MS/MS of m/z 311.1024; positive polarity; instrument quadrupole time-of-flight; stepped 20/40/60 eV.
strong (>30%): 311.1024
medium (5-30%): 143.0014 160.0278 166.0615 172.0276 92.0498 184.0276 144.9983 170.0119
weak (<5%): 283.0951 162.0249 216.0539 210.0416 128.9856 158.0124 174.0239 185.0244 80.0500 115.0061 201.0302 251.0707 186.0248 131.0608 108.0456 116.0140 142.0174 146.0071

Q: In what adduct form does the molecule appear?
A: [M+H]+
Q: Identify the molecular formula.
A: C12H15ClN6O2
Q: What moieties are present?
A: methoxy; pyrrolidine; pyrimidine; aryl chloride
Q: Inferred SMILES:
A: COc1ncc(Cl)c(N2CC(OC)C(c3c[nH]nn3)C2)n1
Q: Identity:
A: 5-chloro-2-methoxy-4-[(3S,4S)-3-methoxy-4-(1H-1,2,3-triazol-4-yl)pyrrolidin-1-yl]pyrimidine
